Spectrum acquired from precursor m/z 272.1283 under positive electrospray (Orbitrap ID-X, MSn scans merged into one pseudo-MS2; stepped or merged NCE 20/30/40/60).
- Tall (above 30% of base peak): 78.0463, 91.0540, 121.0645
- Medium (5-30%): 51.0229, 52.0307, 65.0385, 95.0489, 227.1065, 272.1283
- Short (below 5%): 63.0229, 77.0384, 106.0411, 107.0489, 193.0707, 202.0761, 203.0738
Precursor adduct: [M+H]+. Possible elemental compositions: C16H17NO3 (+0.7 ppm), C9H23ClN3O2P (-2.3 ppm), C8H21N3O5S (+3.1 ppm); 12 CHNOPSFCl formulas within 5 ppm. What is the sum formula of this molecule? C16H17NO3. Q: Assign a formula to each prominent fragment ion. 121.0645 C8H9O+, 95.0489 C6H7O+, 91.0540 C7H7+, 78.0463 C6H6+, 65.0385 C5H5+.
